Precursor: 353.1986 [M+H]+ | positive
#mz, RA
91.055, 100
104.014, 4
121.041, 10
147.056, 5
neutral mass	352.1899
candidate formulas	C10H25FN10OS (-1.2 ppm), C20H24N4O2 (+4.0 ppm), C16H29FO7 (+4.5 ppm), C14H29FN4O3S (-8.8 ppm); 37 CHNOPSFCl formulas within 10 ppm
formula	C20H24N4O2
smiles	CC1CN(Cc2ccccc2)CCN(C(=O)c2cccc(C(N)=O)n2)C1
instrument	Bruker timsTOF Pro 2
collision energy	60 eV
